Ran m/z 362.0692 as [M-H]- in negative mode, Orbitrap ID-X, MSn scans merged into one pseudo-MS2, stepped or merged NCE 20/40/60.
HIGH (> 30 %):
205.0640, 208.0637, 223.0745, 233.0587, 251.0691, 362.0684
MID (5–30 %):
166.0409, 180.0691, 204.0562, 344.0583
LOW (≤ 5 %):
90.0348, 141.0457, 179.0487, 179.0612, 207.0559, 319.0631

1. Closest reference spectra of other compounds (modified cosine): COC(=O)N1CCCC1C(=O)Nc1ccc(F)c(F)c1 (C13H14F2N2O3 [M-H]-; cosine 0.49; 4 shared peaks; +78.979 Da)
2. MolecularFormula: C20H14ClN3O2
3. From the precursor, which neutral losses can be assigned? H2O (water) to 344.0583
4. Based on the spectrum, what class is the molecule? Organoheterocyclic compounds > Benzimidazoles > Phenylbenzimidazoles
5. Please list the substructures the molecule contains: amide, benzene ring, imidazole, aryl chloride
6. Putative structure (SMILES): c1(-c2nc3ccc(C(N)=O)cc3[nH]2)ccc(Oc2ccc(Cl)cc2)cc1
